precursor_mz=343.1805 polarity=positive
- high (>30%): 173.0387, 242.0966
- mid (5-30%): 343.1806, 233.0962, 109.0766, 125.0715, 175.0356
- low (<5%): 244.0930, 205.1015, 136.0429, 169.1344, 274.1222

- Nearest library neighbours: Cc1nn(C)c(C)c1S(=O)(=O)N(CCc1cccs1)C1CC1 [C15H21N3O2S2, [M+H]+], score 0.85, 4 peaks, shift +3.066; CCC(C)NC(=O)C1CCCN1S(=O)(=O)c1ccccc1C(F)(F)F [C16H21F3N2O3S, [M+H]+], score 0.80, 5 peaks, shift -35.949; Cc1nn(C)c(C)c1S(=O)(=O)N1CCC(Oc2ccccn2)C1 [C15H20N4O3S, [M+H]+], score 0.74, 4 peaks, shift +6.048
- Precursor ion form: [M+H]+
- Formulas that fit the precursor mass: C15H26N4O3S (+1.9 ppm), C13H31N2O4PS (-2.9 ppm), C15H29ClF2N2S (+7.1 ppm), C15H31FO3S2 (+9.8 ppm); 47 CHNOPSFCl formulas within 10 ppm
- Neutral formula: C15H26N4O3S
- What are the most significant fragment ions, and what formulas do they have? 242.0966 C10H16N3O2S+; 233.0962 C9H17N2O3S+; 125.0715 C6H9N2O+; 109.0766 C6H9N2+
- Identity: N,N-diethyl-1-[(1,3,5-trimethyl-1H-pyrazol-4-yl)sulfonyl]pyrrolidine-2-carboxamide
- Suggested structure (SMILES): CCN(CC)C(=O)C1CCCN1S(=O)(=O)c1c(C)nn(C)c1C
- Which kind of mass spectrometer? Bruker timsTOF Pro 2
- Which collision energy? 20/40/60 eV combined
- Collision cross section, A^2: 174.8
